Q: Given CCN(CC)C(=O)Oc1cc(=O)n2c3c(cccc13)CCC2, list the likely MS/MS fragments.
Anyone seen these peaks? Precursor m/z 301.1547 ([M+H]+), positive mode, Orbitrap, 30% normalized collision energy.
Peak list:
strong (>30%): 100.0753 [C5H10NO+]
medium (5-30%): 72.0440 [C3H6NO+]
weak (<5%): 44.0129 230.1177
